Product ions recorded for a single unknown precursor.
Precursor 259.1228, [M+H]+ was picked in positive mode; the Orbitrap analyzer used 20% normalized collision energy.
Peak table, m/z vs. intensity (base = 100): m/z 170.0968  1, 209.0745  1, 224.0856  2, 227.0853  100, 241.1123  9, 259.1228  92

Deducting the [M+H]+ adduct from the precursor gives 259.1228 - 1.0073 = 258.1155 Da.
7 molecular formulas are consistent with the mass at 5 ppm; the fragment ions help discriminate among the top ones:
C8H12F2N8 +0.9 ppm, 89%
C10H18N4O2S +1.8 ppm, 99%
C9H20ClFN2O3 +3.4 ppm, 96%
C8H20FN2O4P +4.1 ppm, 89%
The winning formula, C10H18N4O2S, shows a +1.8 ppm deviation and RDBE 4.
Here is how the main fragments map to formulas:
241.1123 C10H17N4OS+, loss of water (H2O)
227.0853 C10H15N2O2S+, loss of H4N2
Interpreted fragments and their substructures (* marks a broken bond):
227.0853 *C(=O)CCCCC1SCC2NC(=O)NC21
We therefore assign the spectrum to NNC(=O)CCCCC1SCC2NC(=O)NC21, a compound of formula C10H18N4O2S.
